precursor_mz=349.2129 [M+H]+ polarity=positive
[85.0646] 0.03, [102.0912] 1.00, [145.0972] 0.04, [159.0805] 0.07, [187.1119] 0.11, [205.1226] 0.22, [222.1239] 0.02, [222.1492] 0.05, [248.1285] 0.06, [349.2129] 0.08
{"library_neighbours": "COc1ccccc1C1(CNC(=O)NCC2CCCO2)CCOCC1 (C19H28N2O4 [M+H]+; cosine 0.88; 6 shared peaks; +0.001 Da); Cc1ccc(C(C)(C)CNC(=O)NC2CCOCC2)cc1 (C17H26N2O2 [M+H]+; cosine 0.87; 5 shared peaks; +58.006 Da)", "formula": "C19H28N2O4", "precursor_ion": "C19H29N2O4+", "fragments": "205.1226 C13H17O2+, 187.1119 C13H15O+, 102.0912 C5H12NO+", "groups": "methoxy; urea; benzene ring", "smiles": "COc1ccc(C2(CNC(=O)NC3CCOCC3)CCOCC2)cc1", "instrument": "Orbitrap ID-X", "collision_energy": "20% (normalized)"}
